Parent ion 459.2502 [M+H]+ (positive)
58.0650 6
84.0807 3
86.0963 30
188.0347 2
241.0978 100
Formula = C26H30N6O2
Rdbe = 15
Groups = amide; lactam; tertiary amine; benzene ring; indole; imidazole
Smiles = CC1CCNC(=O)c2cc3ccc(C(=O)Nc4nc5ccccc5n4CCCN(C)C)cc3n21
Instrument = Orbitrap ID-X
Collision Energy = NCE 45%
